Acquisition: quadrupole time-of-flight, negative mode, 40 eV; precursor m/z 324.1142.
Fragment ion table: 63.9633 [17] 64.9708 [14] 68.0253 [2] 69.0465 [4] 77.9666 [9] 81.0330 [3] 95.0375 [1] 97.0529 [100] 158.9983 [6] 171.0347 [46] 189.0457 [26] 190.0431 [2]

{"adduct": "[M-H]-", "formula": "C13H19N5O3S", "fragments": "171.0347 C5H7N4OS-, 158.9983 C3H3N4O2S-, 97.0529 C3H5N4-, 81.0330 C5H5O-, 77.9666 NO2S-, 64.9708 HO2S-, 63.9633 O2S-", "groups": "sulfonamide; pyrrolidine; furan", "smiles": "CCn1cnnc1CNS(=O)(=O)N1CCCC1c1ccco1"}
